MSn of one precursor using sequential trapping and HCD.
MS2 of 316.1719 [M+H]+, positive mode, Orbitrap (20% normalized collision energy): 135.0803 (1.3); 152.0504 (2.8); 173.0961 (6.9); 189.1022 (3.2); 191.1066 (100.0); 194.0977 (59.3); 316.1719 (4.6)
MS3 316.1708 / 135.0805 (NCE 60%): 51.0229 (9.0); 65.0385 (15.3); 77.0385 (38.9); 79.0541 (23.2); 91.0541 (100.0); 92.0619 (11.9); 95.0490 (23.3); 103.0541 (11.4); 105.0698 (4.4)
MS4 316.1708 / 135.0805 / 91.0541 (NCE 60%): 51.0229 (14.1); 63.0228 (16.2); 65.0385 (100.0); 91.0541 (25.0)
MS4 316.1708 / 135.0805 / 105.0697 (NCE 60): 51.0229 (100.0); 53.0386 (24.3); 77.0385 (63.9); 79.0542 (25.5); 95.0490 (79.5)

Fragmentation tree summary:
C19H23FNO2+, minus C10H12FNO gives C9H11O+, minus C2H4O gives C7H7+
C19H23FNO2+, minus C10H12FNO gives C9H11O+, minus CH2O gives C8H9+
FORMULA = C19H22FNO2
SMILES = COc1ccc(CCCC(=O)Nc2cccc(F)c2C)c(C)c1
